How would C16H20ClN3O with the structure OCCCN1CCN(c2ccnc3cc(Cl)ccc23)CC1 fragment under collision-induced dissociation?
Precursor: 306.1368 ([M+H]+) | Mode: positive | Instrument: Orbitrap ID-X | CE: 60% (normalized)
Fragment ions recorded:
205.0527=1000 [C11H10ClN2+];164.0261=987 [C9H7ClN+];177.0340=596;191.0370=352 [C10H8ClN2+];178.0419=168;84.0807=168 [C5H10N+];169.0761=136 [C11H9N2+];70.0650=108 [C4H8N+];170.0839=92 [C11H10N2+];56.0495=84 [C3H6N+];306.1366=80 [C16H21ClN3O+];102.0912=79 [C5H12NO+]
